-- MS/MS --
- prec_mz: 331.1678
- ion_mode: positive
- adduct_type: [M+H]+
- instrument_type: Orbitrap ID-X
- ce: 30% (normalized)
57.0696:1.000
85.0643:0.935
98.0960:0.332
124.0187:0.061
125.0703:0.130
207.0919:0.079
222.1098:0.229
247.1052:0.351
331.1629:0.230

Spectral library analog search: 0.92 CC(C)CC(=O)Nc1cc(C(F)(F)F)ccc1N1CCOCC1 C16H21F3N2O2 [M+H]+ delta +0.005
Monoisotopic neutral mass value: 330.1593
Which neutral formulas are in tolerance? C16H19FN6O (+0.3 ppm), C16H27FN2S2 (+1.7 ppm), C19H18N6 (+3.7 ppm), C11H19F5N6 (+4.2 ppm); 26 CHNOPSFCl formulas within 5 ppm
Identify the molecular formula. C19H18N6
Give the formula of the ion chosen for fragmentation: C19H19N6+
Which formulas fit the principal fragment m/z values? 124.0187 C9H2N+, 57.0696 C4H9+
Any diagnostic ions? 57.0696 = butyl cation
Please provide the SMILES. c1cnc2nc(C3CCN(c4nccn5nccc45)CC3)ccc2c1
